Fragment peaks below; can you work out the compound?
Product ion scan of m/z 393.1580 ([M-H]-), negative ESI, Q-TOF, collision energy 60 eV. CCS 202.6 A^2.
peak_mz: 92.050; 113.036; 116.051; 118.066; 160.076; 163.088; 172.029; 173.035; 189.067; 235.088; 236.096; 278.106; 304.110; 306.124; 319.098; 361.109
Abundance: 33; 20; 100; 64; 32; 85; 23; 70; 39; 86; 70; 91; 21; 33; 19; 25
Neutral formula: C21H22N4O4
Enter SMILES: O=C(N)CN(C)C(=O)c1cccc(NC(=O)c2ccc3c(c2)CCN3C(C)=O)c1
Structure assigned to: 1-acetyl-N-{3-[(carbamoylmethyl)(methyl)carbamoyl]phenyl}-2,3-dihydro-1H-indole-5-carboxamide
